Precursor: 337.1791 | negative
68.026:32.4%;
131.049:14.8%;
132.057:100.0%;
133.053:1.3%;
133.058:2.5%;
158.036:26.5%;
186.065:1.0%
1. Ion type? [M-H]-
2. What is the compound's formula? C18H22N6O
3. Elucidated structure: CC(C(=O)Nc1nc2ccccc2n1C1CCCCC1)n1cncn1
4. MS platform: Bruker timsTOF Pro 2
5. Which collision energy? 60 eV
6. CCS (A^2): 183.5
